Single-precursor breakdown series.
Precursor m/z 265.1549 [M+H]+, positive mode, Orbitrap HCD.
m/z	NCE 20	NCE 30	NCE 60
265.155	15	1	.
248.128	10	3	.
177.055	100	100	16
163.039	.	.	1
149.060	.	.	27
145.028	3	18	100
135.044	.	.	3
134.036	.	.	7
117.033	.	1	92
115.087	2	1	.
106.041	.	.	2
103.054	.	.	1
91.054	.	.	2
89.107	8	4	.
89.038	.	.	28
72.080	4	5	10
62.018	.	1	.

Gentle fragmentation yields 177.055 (C10H9O3+) as the main ion, while stronger fragmentation makes 145.028 (C9H5O2+) the main ion.
{"fragments": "177.055 C10H9O3+; 149.060 C9H9O2+; 145.028 C9H5O2+; 117.033 C8H5O+; 89.038 C7H5+; 72.080 C4H10N+", "formula": "C14H20N2O3", "class": "Phenylpropanoids and polyketides > Cinnamic acids and derivatives", "np_class": "Alkaloids / Ornithine alkaloids", "smiles": "COc1cc(C=CC(=O)NCCCCN)ccc1O", "name": "Feruloylputrescine"}
